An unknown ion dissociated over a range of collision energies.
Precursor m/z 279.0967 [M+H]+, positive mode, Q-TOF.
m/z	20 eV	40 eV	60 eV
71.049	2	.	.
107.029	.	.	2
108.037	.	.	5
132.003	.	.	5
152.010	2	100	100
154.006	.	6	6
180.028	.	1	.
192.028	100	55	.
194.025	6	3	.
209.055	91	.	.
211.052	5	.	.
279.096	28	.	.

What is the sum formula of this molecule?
C14H15FN2OS
Structure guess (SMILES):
c1ccc(F)c(-c2csc(CNC(=O)CCC)n2)c1
